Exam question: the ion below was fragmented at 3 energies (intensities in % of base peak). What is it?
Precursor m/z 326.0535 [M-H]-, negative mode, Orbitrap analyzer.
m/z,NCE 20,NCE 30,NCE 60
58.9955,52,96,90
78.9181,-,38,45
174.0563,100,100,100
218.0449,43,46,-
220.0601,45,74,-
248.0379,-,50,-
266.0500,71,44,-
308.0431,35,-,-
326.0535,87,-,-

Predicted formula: C14H17NO4S2
Candidate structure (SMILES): O=C(NCC1(O)CSCCSC1)c1ccc2c(c1)OCO2
